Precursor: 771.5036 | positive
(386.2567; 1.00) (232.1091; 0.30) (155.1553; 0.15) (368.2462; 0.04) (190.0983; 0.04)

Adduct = [2M+H]+
Formula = C21H31N5O2
Smiles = Cc1nn(C)c2[nH]c(=O)c(CCC(=O)N3CCC(CN4CCCC4)C3)c(C)c12
Instrument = Bruker timsTOF Pro 2
Collision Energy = stepped 20/40/60 eV
Ccs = 265.0
